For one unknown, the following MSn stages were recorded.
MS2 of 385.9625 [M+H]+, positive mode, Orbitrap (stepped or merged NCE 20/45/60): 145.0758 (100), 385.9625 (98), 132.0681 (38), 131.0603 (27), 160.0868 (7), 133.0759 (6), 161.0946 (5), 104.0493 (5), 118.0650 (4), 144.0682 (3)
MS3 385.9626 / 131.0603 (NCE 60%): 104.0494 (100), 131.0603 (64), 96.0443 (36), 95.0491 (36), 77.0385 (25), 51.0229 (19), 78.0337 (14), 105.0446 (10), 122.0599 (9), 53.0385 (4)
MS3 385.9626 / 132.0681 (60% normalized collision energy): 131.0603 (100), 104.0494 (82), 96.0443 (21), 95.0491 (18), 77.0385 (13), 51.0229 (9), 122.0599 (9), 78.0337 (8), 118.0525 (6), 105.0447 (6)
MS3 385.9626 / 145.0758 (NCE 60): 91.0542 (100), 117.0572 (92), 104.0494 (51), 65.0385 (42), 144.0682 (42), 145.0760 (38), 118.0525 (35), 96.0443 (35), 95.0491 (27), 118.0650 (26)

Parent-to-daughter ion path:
C13H13BrN3O2S2+, minus C5H6BrNO2S2 gives C8H7N2+
C13H13BrN3O2S2+, minus C5H5BrNO2S2 gives C8H8N2+
C13H13BrN3O2S2+, minus C4H4BrNO2S2 gives C9H9N2+
{"formula": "C13H12BrN3O2S2", "smiles": "O=S(=O)(NCCc1c[nH]c2ncccc12)c1ccc(Br)s1", "name": "5-BROMO-N-(2-{1H-PYRROLO[2,3-B]PYRIDIN-3-YL}ETHYL)THIOPHENE-2-SULFONAMIDE"}
